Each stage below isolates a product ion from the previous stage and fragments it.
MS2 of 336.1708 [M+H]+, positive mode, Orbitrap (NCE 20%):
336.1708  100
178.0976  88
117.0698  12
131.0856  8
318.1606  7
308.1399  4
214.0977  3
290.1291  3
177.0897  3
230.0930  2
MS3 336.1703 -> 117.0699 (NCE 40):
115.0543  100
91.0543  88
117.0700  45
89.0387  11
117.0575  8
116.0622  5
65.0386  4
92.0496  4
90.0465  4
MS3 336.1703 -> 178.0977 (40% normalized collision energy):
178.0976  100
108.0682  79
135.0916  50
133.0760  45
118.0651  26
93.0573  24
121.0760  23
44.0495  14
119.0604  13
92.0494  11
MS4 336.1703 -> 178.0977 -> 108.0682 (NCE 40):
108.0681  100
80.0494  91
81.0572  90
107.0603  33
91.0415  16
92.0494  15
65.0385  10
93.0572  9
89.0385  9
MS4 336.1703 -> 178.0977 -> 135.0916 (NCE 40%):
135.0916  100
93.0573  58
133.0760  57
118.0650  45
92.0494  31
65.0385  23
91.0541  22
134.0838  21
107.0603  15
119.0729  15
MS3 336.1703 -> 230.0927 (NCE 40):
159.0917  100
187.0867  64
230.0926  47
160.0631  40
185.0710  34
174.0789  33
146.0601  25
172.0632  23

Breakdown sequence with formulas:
C20H22N3O2+ -(C11H13N3O2)-> C9H9+
C20H22N3O2+ -(C11H10O)-> C9H12N3O+ -(C3H4NO)-> C6H8N2+
C20H22N3O2+ -(C11H10O)-> C9H12N3O+ -(CHNO)-> C8H11N2+
C20H22N3O2+ -(C8H10)-> C12H12N3O2+
Formula: C20H21N3O2
Smiles: O=C(Nc1cccc(N2CCNC2=O)c1)C1(c2ccccc2)CCC1
